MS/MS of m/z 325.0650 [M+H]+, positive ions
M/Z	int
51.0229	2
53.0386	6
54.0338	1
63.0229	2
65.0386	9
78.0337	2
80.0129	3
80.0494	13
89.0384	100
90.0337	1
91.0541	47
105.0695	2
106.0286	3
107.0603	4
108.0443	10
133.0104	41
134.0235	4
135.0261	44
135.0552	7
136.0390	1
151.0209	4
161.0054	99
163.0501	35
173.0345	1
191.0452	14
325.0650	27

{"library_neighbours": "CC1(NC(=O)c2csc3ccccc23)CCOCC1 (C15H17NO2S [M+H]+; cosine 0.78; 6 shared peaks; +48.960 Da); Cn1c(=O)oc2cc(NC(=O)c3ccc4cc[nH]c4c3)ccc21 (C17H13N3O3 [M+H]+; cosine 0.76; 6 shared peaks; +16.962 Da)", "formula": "C17H12N2O3S", "fragments": "161.0054 C9H5OS+, 135.0261 C8H7S+, 133.0104 C8H5S+, 91.0541 C7H7+, 89.0384 C7H5+", "smiles": "C1Oc2ccc(NC(=O)c3cc4ccccc4s3)cc2NC1=O", "instrument": "Orbitrap ID-X, MSn scans merged into one pseudo-MS2", "collision_energy": "stepped or merged NCE 20/30/40/60"}
